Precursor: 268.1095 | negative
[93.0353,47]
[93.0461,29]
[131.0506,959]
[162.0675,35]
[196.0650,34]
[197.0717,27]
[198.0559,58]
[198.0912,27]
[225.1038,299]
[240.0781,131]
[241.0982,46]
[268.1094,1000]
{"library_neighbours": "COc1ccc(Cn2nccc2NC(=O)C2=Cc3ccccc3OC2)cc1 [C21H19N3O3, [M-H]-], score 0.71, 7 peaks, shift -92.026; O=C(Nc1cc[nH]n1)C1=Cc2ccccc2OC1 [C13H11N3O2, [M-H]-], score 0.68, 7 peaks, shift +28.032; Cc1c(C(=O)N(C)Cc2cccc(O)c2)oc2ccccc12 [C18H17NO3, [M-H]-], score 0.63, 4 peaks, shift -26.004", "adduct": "[M-H]-", "formula": "C15H15N3O2", "fragments": "241.0982 C14H13N2O2-, 240.0781 C13H10N3O2-, 225.1038 C14H13N2O-, 131.0506 C9H7O-, 93.0353 C6H5O-", "rdbe": "10", "smiles": "CCn1nccc1NC(=O)C1=Cc2ccccc2OC1", "instrument": "Bruker timsTOF Pro 2", "collision_energy": "20 eV", "ccs": "164.2"}
